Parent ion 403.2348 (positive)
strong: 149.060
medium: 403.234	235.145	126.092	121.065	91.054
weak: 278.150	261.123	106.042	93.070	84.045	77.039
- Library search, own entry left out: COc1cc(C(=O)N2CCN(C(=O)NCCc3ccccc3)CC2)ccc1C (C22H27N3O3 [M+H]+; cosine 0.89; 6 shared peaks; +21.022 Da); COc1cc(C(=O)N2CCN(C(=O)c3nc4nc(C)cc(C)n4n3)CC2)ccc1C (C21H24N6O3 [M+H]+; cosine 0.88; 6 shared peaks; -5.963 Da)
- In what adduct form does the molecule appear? [M+H]+
- Possible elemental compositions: C21H30N4O4 (+2.0 ppm), C11H31FN10O3S (-2.5 ppm), C14H27FN10O3 (+5.9 ppm), C15H35FN4O5S (-9.2 ppm); 70 CHNOPSFCl formulas within 10 ppm
- Formula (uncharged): C21H30N4O4
- SMILES: CCCN1CC(NC(=O)N2CCN(C(=O)c3ccc(C)c(OC)c3)CC2)CC1=O
- Which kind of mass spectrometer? Bruker timsTOF Pro 2
- Energy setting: stepped 20/40/60 eV
- Collision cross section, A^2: 191.9
